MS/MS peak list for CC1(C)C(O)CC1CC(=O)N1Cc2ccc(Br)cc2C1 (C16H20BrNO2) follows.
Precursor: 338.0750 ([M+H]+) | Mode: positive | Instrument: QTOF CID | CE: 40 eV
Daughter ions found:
223.971 100
117.058 44
195.976 20
197.989 17
168.965 13
196.960 11
145.053 5
95.086 4
113.097 2
